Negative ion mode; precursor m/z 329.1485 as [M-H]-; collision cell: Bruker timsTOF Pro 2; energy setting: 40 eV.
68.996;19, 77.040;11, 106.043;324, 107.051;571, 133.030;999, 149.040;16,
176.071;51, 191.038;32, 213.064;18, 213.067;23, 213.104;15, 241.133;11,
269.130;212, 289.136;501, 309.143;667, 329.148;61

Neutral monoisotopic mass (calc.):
330.1555
Anyone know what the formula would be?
C16H21F3N2O2
MS2 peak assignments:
309.143 C16H19F2N2O2-; 289.136 C16H18FN2O2-; 133.030 C8H5O2-
Structure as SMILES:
CC1(C)CN(CC(F)(F)F)CCN1C(=O)Cc1cccc(O)c1
